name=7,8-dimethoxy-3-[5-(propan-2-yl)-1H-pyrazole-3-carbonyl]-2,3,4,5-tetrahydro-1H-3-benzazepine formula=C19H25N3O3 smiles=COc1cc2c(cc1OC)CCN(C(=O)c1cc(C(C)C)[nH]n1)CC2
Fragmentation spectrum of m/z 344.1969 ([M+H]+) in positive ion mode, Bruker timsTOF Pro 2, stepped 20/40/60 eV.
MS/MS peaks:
m/e	height	ion
344.197	62	C19H26N3O3+
208.134	15	C12H18NO2+
179.107	5	C11H15O2+
164.084	3	C8H10N3O+
137.072	100	C7H9N2O+
122.048	9	C6H6N2O+
94.053	5	C5H6N2+
Ion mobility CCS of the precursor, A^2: 185.0
